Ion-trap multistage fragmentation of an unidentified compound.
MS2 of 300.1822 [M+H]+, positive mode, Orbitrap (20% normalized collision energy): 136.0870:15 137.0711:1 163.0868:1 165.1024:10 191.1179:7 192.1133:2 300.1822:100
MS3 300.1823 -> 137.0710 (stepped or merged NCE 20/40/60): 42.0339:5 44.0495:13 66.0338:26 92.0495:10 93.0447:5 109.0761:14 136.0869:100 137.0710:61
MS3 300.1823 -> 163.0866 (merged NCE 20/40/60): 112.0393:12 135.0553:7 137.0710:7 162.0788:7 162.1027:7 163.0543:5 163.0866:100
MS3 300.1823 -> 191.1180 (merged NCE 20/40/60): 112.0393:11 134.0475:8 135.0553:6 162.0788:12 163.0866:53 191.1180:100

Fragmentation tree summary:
C16H22N5O+ -(C9H13N3)-> C7H9N2O+
C16H22N5O+ -(C7H11N3)-> C9H11N2O+
C16H22N5O+ -(C5H7N3)-> C11H15N2O+
Q: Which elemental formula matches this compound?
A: C16H21N5O
Q: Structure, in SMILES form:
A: c1cnc(N2CCN(c3cc(C)ncn3)CC2)c(OCC)c1
